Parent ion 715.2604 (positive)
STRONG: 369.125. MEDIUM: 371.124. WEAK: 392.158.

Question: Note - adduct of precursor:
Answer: [2M+Na]+
Question: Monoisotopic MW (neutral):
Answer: 346.1351
Question: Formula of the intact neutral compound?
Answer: C18H22N2O3S
Question: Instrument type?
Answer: Bruker timsTOF Pro 2
Question: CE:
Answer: 20/40/60 eV combined
Question: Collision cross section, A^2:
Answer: 266.1
